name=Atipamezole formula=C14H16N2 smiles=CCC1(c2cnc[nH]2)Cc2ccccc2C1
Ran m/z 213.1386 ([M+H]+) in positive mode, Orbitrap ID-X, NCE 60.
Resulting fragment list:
BIG PEAKS: 69.0448, 91.0544, 105.0701, 117.0701, 145.1015, 183.0922
MID-SIZE PEAKS: 81.0449, 115.0545, 129.0702, 130.0780, 143.0859, 169.0765
